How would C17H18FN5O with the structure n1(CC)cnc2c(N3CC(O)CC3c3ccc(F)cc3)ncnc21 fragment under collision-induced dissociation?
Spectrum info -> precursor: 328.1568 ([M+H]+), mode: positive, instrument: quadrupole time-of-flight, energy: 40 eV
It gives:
136.0625 16
146.0579 14
147.0623 13
149.0767 10
161.0467 25
164.0935 14
172.0626 11
178.0739 26
189.0780 20
201.1017 42
206.1039 100
310.1470 9
CCS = 174.3
